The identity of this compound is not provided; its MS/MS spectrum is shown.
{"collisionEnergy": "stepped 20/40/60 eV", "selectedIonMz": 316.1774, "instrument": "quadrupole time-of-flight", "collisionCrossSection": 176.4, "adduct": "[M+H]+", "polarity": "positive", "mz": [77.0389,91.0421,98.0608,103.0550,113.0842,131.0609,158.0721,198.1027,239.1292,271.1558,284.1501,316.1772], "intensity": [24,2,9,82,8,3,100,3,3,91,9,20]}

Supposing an [M+H]+ ion, M works out to 316.1774 - 1.0073 = 315.1701 Da.
There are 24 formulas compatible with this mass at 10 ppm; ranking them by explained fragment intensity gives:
C16H21N5O2 +1.9 ppm, 100%
C13H22FN5O3 -1.7 ppm, 68%
C14H26N3O3P -3.3 ppm, 68%
C11H21F4N5O +6.0 ppm, 60%
C8H23ClFN9O +1.0 ppm, 59%
C16H21N5O2 was retained as the molecular formula: +1.9 ppm, RDBE 9, best fragment agreement.
Consistent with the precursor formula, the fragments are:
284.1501 C15H18N5O+, loss of methanol (CH4O)
271.1558 C15H19N4O+, loss of formamide (or NH3 + CO) (CH3NO)
239.1292 C14H15N4+, loss of C2H7NO2
158.0721 C9H8N3+, loss of C7H14N2O2
98.0608 C5H8NO+, loss of C11H14N4O
77.0389 C6H5+, loss of C10H17N5O2; phenyl
Explained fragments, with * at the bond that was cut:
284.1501 *CC1(C(N)=O)CCCN1Cc1cnn(-c2ccccc2)n1
271.1558 *C1(COC)CCCN1Cc1cnn(-c2ccccc2)n1
239.1292 *CC1(*)CCCN1Cc1cnn(-c2ccccc2)n1
158.0721 *Cc1cnn(-c2ccccc2)n1
Result: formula C16H21N5O2, SMILES COCC1(C(N)=O)CCCN1Cc1cnn(-c2ccccc2)n1
